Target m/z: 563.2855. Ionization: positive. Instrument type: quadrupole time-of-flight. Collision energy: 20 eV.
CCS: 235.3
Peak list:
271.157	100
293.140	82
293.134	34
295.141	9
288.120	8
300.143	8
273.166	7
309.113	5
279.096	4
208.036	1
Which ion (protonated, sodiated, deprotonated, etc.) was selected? [2M+Na]+. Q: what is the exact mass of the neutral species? 270.1481. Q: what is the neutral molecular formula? C15H18N4O.
